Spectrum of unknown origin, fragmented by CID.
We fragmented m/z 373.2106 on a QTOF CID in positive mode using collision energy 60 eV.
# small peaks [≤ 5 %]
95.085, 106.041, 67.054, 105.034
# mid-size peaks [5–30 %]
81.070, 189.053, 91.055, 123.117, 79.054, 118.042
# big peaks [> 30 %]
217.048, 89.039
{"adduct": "[M+H]+", "formula": "C19H27F3N2O2", "smiles": "CC1(C)CC(NC(=O)c2ccc(COCC(F)(F)F)cc2)CC(C)(C)N1", "name": "N-(2,2,6,6-tetramethylpiperidin-4-yl)-4-[(2,2,2-trifluoroethoxy)methyl]benzamide"}
